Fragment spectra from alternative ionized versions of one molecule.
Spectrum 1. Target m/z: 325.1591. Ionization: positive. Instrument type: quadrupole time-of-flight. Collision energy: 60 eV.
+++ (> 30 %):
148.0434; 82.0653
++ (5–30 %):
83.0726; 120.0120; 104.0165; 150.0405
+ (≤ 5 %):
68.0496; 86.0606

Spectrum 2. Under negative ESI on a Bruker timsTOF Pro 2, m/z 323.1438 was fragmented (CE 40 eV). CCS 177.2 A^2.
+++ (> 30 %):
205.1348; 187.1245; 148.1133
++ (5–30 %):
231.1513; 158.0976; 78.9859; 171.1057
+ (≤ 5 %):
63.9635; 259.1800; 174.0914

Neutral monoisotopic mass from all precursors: 324.1518 from 325.1591 as [M+H]+; 324.1511 from 323.1438 as [M-H]-.
- Which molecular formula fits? C16H24N2O3S
- Base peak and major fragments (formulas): from the [M-H]- precursor, 231.1513 C14H19N2O-; 205.1348 C12H17N2O-; 187.1245 C12H15N2-; 158.0976 C11H12N-; 148.1133 C10H14N-
- Structure, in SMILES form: C1CN(CC(=O)Nc2c(CC)cccc2CC)CCS1(=O)=O
